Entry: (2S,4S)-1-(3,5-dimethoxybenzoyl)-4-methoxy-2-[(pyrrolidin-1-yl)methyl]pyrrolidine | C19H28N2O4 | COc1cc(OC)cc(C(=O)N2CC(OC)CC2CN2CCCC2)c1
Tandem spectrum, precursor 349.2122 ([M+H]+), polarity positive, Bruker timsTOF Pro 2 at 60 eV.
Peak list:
data = {77.0401: (23, "C6H5+"), 79.0190: (5, "C5H3O+"), 79.0554: (4, "C6H7+"), 92.0268: (9, "C6H4O+"), 94.0426: (8, "C6H6O+"), 107.0136: (15, "C6H3O2+"), 107.0500: (24, "C7H7O+"), 109.0659: (10, "C7H9O+"), 122.0371: (100, "C7H6O2+"), 137.0608: (90, "C8H9O2+"), 147.0693: (13, "C9H9NO+"), 163.0640: (7, "C9H9NO2+"), 165.0557: (63, "C9H9O3+"), 178.0874: (11, "C10H12NO2+"), 220.0976: (20, "C12H14NO3+"), 278.1399: (8, "C15H20NO4+")}
